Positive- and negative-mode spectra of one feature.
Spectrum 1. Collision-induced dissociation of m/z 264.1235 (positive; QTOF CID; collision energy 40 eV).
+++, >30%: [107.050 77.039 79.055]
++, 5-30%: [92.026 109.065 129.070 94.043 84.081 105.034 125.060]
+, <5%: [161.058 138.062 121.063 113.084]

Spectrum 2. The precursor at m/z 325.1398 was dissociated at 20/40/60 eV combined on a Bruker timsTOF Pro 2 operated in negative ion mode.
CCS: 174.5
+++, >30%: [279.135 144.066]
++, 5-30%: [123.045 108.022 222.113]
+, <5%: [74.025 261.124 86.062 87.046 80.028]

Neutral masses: 280.1428 from 264.1235 as [M+H-NH3]+; 280.1416 from 325.1398 as [M+HCOO]-.
Formula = C14H20N2O4
Fragments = from the [M+H-NH3]+ precursor, 109.065 C7H9O+, 107.050 C7H7O+, 92.026 C6H4O+, 79.055 C6H7+, 77.039 C6H5+
Smiles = COc1cccc(OCC(=O)NCC(C)(C)C(N)=O)c1
